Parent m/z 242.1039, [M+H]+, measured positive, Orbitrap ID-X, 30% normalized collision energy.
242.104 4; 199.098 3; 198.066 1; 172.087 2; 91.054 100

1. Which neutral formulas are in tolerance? C12H11N5O (+1.1 ppm), C9H20FNOS2 (-1.7 ppm), C8H16FNO6 (+1.9 ppm), C12H19NS2 (+3.0 ppm); 5 CHNOPSFCl formulas within 5 ppm
2. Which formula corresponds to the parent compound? C12H11N5O
3. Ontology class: Purines and purine derivatives
4. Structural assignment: Nc1nc(OCc2ccccc2)c2[nH]cnc2n1
5. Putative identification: o6-benzylguanine
